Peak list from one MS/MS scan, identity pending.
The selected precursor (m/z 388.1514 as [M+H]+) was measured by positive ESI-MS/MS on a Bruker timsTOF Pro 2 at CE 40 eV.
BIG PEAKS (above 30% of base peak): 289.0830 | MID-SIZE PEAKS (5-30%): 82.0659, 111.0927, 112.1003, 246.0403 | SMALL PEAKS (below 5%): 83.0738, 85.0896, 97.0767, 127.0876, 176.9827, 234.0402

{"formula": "C17H23F2N3O3S", "smiles": "O=C(CN1CCCN(S(=O)(=O)c2cc(F)cc(F)c2)CC1)N1CCCC1", "name": "2-[4-(3,5-difluorobenzenesulfonyl)-1,4-diazepan-1-yl]-1-(pyrrolidin-1-yl)ethan-1-one"}
